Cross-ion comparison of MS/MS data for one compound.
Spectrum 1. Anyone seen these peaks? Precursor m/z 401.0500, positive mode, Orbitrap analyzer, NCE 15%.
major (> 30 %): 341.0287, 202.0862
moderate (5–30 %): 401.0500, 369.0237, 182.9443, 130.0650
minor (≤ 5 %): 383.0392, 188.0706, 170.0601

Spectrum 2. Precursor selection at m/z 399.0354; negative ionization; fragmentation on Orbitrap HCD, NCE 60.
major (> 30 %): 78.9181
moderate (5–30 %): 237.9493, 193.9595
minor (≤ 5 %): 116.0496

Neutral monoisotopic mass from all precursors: 400.0427 from 401.0500 as [M+H]+, 400.0427 from 399.0354 as [M-H]-.
{"formula": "C19H17BrN2O3", "class": "Benzenoids > Benzene and substituted derivatives > Benzoic acids and derivatives", "smiles": "c1cc(Br)ccc1C(=O)NC(Cc1c[nH]c2ccccc12)C(=O)OC"}
